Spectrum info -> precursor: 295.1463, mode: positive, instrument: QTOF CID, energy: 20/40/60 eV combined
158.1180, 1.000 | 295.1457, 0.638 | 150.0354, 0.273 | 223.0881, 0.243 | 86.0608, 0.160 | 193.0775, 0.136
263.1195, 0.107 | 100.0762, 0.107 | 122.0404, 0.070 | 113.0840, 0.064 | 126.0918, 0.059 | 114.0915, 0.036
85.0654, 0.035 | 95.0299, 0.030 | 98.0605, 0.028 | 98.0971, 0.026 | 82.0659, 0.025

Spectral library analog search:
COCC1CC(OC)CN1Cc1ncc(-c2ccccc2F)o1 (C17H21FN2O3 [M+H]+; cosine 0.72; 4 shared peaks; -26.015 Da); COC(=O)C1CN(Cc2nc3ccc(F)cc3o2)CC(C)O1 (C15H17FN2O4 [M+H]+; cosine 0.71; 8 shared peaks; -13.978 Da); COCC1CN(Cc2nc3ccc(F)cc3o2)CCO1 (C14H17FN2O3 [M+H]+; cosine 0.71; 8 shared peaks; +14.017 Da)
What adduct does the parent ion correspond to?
[M+H]+
Exact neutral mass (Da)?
294.1380
What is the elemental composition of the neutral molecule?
C15H19FN2O3
Interpret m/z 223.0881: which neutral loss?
C4H8O
Do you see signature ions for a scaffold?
100.0762 = methylene-morpholinium
Which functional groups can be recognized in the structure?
methoxy, tertiary amine, benzene ring, morpholine, aryl fluoride
Structure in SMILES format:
COCC1(C)CN(Cc2nc3cc(F)ccc3o2)CCO1
